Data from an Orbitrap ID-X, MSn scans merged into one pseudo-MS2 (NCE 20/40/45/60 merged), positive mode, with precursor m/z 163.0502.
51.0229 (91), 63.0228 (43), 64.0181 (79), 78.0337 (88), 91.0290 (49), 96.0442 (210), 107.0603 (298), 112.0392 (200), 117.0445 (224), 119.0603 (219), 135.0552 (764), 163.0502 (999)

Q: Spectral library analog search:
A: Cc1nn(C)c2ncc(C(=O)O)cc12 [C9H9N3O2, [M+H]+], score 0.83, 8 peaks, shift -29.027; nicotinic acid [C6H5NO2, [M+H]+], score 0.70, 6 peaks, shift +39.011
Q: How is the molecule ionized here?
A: [M+H]+
Q: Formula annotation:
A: C8H6N2O2
Q: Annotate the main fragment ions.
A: 135.0552 C7H7N2O+; 119.0603 C7H7N2+; 117.0445 C7H5N2+
Q: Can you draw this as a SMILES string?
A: O=C(O)c1ccc2nccn2c1
Q: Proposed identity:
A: Imidazo[1,2-a]pyridine-6-carboxylic acid
